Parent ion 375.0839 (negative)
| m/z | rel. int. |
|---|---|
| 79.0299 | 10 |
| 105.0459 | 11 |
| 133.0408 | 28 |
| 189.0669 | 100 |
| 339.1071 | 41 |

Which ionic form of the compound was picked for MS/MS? [M+Cl]-
Possible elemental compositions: C15H15F3N4O2 (-0.6 ppm), C11H22FN4O3PS (+3.2 ppm), C10H18F6N4S (-3.3 ppm), C8H12F4N10O (+3.9 ppm); 39 CHNOPSFCl formulas within 5 ppm
Anyone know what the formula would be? C15H15F3N4O2
Putative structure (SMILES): O=C(Nc1ccc(NC(=O)CC)cc1)c1cc(C(F)(F)F)nn1C
Which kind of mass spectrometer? Orbitrap ID-X, MSn scans merged into one pseudo-MS2
CE: NCE 20/30/40/60 merged
